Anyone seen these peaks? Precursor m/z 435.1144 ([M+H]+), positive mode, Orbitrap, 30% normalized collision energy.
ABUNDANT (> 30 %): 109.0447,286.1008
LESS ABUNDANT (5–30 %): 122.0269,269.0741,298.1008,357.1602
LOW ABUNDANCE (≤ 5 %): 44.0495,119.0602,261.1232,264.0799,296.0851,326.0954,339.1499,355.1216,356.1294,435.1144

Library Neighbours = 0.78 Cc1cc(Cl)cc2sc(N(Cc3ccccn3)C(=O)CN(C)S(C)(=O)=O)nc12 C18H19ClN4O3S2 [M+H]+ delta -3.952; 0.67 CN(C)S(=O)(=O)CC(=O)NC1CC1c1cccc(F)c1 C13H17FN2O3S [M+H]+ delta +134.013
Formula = C19H22N4O4S2
Smiles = CCOc1cccc2sc(N(Cc3ccccn3)C(=O)CN(C)S(C)(=O)=O)nc12
